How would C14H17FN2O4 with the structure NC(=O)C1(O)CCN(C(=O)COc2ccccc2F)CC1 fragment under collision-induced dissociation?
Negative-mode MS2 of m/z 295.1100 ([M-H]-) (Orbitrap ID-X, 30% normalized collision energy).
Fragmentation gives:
41.998:10[CNO-] 110.041:14 111.025:100[C6H4FO-] 118.029:10[C7H4NO-] 120.045:21[C7H6NO-] 143.082:18[C6H11N2O2-] 148.040:63[C8H6NO2-] 151.020:8 168.046:53 251.094:3[C13H14FNO3-] 295.109:6[C14H16FN2O4-]
